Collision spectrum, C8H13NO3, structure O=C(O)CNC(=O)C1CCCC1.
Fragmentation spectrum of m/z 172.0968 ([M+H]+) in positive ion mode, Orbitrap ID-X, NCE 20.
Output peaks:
69.0696 100
76.0390 7
97.0646 21
